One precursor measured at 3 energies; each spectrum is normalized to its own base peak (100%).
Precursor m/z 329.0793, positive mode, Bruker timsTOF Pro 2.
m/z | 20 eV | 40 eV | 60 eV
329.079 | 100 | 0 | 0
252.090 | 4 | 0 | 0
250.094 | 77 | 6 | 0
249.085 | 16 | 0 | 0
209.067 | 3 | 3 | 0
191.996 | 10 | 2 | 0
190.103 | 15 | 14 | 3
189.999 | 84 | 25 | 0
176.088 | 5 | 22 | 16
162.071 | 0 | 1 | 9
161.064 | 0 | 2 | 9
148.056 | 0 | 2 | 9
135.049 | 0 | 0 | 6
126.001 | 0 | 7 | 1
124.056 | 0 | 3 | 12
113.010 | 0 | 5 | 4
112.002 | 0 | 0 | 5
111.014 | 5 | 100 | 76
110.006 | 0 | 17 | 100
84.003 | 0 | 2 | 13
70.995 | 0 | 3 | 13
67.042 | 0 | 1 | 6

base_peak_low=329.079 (C14H18FN2O2S2+); base_peak_high=110.006 (C5H4NS+)
{"adduct": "[M+H]+", "formula": "C14H17FN2O2S2", "smiles": "CCN(Cc1csc(CS(C)(=O)=O)n1)c1cccc(F)c1", "name": "N-ethyl-3-fluoro-N-{[2-(methanesulfonylmethyl)-1,3-thiazol-4-yl]methyl}aniline"}
